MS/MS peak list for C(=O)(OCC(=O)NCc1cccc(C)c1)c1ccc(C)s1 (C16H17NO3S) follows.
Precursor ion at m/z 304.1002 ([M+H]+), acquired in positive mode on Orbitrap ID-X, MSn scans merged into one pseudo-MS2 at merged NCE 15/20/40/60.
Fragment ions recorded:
high, above 30% of base peak: 125.0053 [C6H5OS+], 53.0385
mid, 5-30%: 97.0105 [C5H5S+], 44.9794, 105.0697 [C8H9+], 183.0110 [C8H7O3S+]
low, below 5%: 68.9793, 77.0385 [C6H5+], 51.0229, 79.0541 [C6H7+], 95.0491
